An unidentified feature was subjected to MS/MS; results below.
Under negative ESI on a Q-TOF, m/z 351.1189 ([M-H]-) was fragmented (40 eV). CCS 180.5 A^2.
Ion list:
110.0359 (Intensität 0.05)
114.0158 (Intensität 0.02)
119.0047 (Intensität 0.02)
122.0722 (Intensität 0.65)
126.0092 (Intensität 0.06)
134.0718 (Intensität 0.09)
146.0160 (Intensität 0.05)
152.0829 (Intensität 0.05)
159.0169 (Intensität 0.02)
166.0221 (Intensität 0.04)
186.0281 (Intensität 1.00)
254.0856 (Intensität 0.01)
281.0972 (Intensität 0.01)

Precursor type [M-H]-; M(neutral) = 351.1189 + 1.0073 = 352.1262 Da.
90 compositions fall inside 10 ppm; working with C15H15F3N6O (+0.7 ppm; RDBE 10).
Subformula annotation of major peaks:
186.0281 C7H3F3N3-, loss of C8H11N3O
166.0221 C7H2F2N3-, loss of C8H12FN3O
152.0829 C7H10N3O-, loss of C8H4F3N3
146.0160 C7HFN3-, loss of C8H13F2N3O
134.0718 C7H8N3-, loss of C8H6F3N3O
122.0722 C6H8N3-, loss of C9H6F3N3O
110.0359 C4H4N3O-, loss of C11H10F3N3
Substructures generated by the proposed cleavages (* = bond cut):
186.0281 *Nc1ccc(C(F)(F)F)c(C#N)n1
152.0829 *C1CCOC1c1nnc(C)[nH]1
134.0718 *CNc1ccc(*)c(C#N)n1
110.0359 *OC(*)c1nnc(C)[nH]1
The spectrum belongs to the C15H15F3N6O compound Cc1nnc(C2OCCC2CNc2ccc(C(F)(F)F)c(C#N)n2)[nH]1.
